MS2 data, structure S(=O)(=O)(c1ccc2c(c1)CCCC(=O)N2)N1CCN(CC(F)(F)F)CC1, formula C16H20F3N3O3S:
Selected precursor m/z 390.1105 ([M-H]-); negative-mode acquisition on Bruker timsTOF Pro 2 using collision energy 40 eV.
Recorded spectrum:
strong (>30%): 159.0687 [C10H9NO-] 175.0637 348.0999 [C14H17F3N3O2S-] 390.1117 [C16H19F3N3O3S-]
medium (5-30%): 131.0375 [C8H5NO-] 147.0325 181.0204 223.0311
weak (<5%): 180.0123 [C8H6NO2S-] 205.0197
